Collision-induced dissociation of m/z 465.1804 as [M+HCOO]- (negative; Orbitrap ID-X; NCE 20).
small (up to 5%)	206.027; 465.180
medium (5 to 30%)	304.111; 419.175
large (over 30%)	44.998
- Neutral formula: C20H28N4O4S
- Substructures: methoxy, sulfonamide, urea, benzene ring, piperidine
- Library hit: 1-(3-METHOXYPROPYL)-3-[1-(4-METHYL-1,1-DIOXIDO-5-PHENYL-3-ISOTHIAZOLYL)-4-PIPERIDINYL]UREA
- Deduced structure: COCCCNC(=O)NC1CCN(C2=NS(=O)(=O)C(c3ccccc3)=C2C)CC1
